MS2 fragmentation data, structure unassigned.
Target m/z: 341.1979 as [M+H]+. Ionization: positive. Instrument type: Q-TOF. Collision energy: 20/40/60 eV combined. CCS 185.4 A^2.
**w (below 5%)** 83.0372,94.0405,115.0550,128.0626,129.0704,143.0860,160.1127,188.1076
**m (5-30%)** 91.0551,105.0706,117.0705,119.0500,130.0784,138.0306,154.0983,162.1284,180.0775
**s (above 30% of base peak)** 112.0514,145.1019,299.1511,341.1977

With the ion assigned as [M+H]+, the free molecule has mass 341.1979 - 1.0073 = 340.1906.
For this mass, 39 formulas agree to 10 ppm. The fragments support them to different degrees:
C16H25FN4O3 -1.3 ppm, 83%
C19H24N4O2 +2.1 ppm, 100%
C12H21FN10O +6.6 ppm, 90%
C16H28N4O2S -7.9 ppm, 83%
Note: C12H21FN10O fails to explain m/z 138.0306, but C19H24N4O2 accounts for it as C5H4N3O2+.
Best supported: C19H24N4O2, mass error +2.1 ppm, RDBE 10.
Candidate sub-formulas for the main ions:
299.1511 C16H19N4O2+, loss of propene (C3H6)
162.1284 C11H16N+, loss of C8H9N3O2
145.1019 C11H13+, loss of C8H12N4O2
138.0306 C5H4N3O2+, loss of C14H21N
112.0514 C4H6N3O+, loss of C15H19NO
Cleaved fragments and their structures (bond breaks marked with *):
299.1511 *Oc1ccc(NC(=O)N2CCCC2c2ccccc2C)nn1
162.1284 *N1CCCC1c1ccccc1C
145.1019 *CCCC(*)c1ccccc1C
138.0306 *Oc1ccc(NC(*)=O)nn1
The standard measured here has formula C19H24N4O2 and structure Cc1ccccc1C1CCCN1C(=O)Nc1ccc(OC(C)C)nn1.
